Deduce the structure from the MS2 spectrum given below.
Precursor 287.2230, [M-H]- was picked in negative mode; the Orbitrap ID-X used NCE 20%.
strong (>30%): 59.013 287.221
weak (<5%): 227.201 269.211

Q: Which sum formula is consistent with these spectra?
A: C16H32O4
Q: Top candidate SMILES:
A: CC(O)CCCCCCCCCCCC(O)CC(=O)O
Q: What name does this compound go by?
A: 3,15-dihydroxyhexadecanoic acid
